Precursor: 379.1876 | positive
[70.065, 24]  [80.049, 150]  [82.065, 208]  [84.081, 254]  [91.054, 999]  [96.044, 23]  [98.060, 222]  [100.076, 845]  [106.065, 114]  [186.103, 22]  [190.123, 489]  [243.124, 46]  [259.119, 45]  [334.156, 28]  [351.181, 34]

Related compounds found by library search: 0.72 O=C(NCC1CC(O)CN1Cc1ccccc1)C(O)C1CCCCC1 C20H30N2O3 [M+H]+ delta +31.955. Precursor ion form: [M+H]+. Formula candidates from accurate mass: C20H22N6O2 (-0.3 ppm), C13H27F4N4O2P (-1.2 ppm), C12H26N8O4S (+1.5 ppm); 39 CHNOPSFCl formulas within 5 ppm. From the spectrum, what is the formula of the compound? C20H22N6O2. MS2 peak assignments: 190.123 C12H16NO+, 100.076 C5H10NO+, 91.054 C7H7+. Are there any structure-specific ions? 91.054 = benzyl/tropylium, 70.065 = pyrrolinium (proline/pyrrolidine immonium). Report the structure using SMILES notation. O=C(CN1CCC(OCc2ccccc2)C1)Nc1cccc(-c2nn[nH]n2)c1. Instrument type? Orbitrap ID-X. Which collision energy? 30% (normalized).
